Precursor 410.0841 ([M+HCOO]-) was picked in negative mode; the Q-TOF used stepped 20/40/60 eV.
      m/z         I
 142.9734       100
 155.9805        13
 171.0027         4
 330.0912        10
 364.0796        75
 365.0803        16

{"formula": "C18H20ClNO3S", "fragments": "364.0796 C18H19ClNO3S-, 171.0027 C8H8ClS-, 155.9805 C7H5ClS-, 142.9734 C6H4ClS-", "neutral_losses": "CH2O2 (formic acid from the adduct) to 364.0796", "rdbe": "9", "smiles": "COc1ccc(CNC(=O)C(C)Sc2ccc(Cl)cc2)cc1OC"}
